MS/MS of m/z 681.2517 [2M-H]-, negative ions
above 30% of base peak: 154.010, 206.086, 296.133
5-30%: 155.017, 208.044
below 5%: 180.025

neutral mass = 341.1297
formula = C16H23NO5S
smiles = CCC(C)(C)OC1CN(S(=O)(=O)c2cccc(CC(=O)O)c2)C1
instrument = Bruker timsTOF Pro 2
collision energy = 60 eV
ccs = 249.9
